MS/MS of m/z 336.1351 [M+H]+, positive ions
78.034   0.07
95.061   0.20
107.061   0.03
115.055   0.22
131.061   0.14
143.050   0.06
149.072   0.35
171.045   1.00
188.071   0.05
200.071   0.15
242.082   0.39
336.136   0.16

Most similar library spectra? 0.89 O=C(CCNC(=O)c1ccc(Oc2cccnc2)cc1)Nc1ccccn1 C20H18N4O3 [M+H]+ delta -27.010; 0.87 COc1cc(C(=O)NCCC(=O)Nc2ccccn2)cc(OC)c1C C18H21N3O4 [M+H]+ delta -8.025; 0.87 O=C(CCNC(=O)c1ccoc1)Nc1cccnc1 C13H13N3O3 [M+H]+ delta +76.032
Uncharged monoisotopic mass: 335.1270
Q: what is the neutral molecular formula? C19H17N3O3
What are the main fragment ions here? 242.082 C14H12NO3+; 171.045 C11H7O2+; 149.072 C8H9N2O+
Which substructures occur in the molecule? amide, benzene ring, pyridine, furan
Can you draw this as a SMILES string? O=C(CCNC(=O)c1occc1-c1ccccc1)Nc1ccccn1
Instrument: Bruker timsTOF Pro 2
Collision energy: 20/40/60 eV combined
Collision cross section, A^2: 176.2
